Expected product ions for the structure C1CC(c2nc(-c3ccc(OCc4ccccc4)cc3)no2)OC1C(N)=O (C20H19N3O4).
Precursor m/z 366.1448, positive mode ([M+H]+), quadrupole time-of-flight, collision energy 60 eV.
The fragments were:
68.0504:35[C4H6N+] 69.0348:330[C4H5O+] 85.0528:29[C4H7NO+] 86.0608:999[C4H8NO+] 91.0552:369[C7H7+] 97.0293:46[C5H5O2+] 106.0536:27 114.0552:81[C5H8NO2+] 134.0481:54[C7H6N2O+] 153.0707:22[C12H9+] 155.0868:27[C12H11+]
